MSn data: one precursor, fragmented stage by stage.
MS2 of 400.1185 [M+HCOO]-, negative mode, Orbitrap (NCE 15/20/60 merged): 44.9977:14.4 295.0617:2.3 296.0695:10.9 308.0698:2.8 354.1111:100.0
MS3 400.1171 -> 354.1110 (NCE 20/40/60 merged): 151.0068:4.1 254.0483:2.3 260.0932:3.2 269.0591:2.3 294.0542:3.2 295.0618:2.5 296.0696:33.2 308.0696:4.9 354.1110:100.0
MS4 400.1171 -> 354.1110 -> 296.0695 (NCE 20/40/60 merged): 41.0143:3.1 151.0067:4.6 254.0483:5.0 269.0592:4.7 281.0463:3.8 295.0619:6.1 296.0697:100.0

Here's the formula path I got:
C19H19ClN5O3- -(CH2O2)-> C18H17ClN5O- -(C3H6O)-> C15H11ClN5-
Formula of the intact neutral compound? C18H18ClN5O. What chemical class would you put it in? Aniline and substituted anilines. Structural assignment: c1(NCCCO)cc(-c2ccnc(Nc3cccc(Cl)c3)n2)ccn1.
